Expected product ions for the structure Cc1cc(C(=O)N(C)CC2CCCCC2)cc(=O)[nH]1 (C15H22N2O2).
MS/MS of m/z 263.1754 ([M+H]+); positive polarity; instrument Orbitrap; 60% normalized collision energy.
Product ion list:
# dominant [above 30% of base peak]
55.0540 [C4H7+], 109.0520 [C6H7NO+], 110.0599 [C6H8NO+], 122.0599, 149.0709 [C8H9N2O+], 167.0816 [C8H11N2O2+]
# intermediate [5-30%]
65.0383 [C5H5+], 69.0696 [C5H9+], 92.0492 [C6H6N+], 93.0332 [C6H5O+], 94.0649 [C6H8N+], 95.0853 [C7H11+], 97.1010 [C7H13+], 121.0758 [C7H9N2+], 138.0549 [C7H8NO2+]
